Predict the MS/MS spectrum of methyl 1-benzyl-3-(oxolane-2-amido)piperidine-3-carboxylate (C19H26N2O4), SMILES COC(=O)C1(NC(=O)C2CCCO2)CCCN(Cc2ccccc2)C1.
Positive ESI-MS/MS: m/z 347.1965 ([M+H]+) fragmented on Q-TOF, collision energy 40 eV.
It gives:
71.049 3 C4H7O+
91.054 100 C7H7+
142.087 3 C7H12NO2+
170.082 4 C8H12NO3+
172.113 3 C12H14N+
196.121 2 C10H16N2O2+
232.134 16 C14H18NO2+
240.123 6 C12H18NO4+
287.175 12 C17H23N2O2+
347.197 5 C19H27N2O4+
CCS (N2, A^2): 181.8
